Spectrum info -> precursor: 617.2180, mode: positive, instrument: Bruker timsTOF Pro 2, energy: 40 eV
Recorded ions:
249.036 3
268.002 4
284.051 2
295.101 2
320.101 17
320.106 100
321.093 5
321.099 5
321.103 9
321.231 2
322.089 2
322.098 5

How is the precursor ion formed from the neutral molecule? [2M+Na]+
Predicted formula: C13H19N3O3S
Assigned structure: c1c(CNC(=O)N2CCCC2)cccc1S(=O)(=O)NC
